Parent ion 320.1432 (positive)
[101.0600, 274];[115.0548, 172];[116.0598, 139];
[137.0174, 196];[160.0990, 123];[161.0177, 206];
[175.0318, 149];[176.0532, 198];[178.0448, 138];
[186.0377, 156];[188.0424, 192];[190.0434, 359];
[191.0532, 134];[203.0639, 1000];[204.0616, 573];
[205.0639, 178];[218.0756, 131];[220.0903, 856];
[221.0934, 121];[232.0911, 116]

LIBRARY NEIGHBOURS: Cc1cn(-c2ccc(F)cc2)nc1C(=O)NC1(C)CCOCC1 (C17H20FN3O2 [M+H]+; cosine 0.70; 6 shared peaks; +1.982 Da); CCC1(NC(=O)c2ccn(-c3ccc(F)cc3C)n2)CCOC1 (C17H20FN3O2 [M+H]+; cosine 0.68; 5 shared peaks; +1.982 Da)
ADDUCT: [M+H]+
FORMULA: C16H21N3O2S
FRAGMENTS: 220.0903 C11H14N3S+, 203.0639 C11H11N2S+, 190.0434 C9H8N3S+, 186.0377 C11H8NS+, 178.0448 C8H8N3S+, 175.0318 C9H7N2S+, 161.0177 C8H5N2S+, 101.0600 C5H9O2+
SMILES: COC(=O)CCCNc1ncnc2sc3c(c12)CCCCC3
INSTRUMENT: Bruker timsTOF Pro 2
COLLISION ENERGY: 60 eV
CCS: 173.6
